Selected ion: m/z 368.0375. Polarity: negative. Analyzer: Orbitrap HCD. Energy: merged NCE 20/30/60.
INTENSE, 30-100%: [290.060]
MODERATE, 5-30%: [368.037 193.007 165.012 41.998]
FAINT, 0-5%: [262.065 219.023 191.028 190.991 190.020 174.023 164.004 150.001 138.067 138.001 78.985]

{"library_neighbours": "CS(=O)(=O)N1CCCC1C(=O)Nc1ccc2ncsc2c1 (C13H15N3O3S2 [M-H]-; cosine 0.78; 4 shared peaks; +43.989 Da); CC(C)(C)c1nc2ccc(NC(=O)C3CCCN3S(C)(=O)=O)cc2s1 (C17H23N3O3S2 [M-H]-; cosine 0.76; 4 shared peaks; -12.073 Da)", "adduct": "[M-H]-", "neutral_mass": "369.0453", "candidate_formulas": "C16H12N5O2PS (-0.4 ppm), C9H7F4N7O5 (+0.8 ppm), C14H15N3O5S2 (-1.5 ppm), C10H14ClF5N3O2P (+4.2 ppm); 72 CHNOPSFCl formulas within 5 ppm", "formula": "C14H15N3O5S2", "diagnostic_ions": "41.998 = cyanate", "groups": "amide; sulfonamide; benzene ring; pyrrolidine; thiazole", "smiles": "CS(=O)(=O)N1CCCC1C(=O)Nc1nc2cc3c(cc2s1)OCO3"}
